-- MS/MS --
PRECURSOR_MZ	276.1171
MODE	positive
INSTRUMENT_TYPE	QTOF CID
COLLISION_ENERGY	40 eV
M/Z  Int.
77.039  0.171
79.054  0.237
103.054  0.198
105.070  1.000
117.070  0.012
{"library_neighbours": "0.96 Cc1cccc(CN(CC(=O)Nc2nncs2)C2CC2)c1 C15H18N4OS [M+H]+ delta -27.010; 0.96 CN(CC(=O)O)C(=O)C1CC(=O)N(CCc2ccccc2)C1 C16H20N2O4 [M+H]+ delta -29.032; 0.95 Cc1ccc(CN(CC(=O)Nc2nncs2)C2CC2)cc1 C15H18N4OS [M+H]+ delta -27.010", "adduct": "[M+H]+", "neutral_mass": "275.1092", "formula": "C14H17N3OS", "fragments": "105.070 C8H9+, 103.054 C8H7+, 79.054 C6H7+", "smiles": "C=C(C)CSc1n[nH]c(=O)n1CCc1ccccc1", "name": "3-[(2-methylprop-2-en-1-yl)sulfanyl]-4-(2-phenylethyl)-4,5-dihydro-1H-1,2,4-triazol-5-one"}
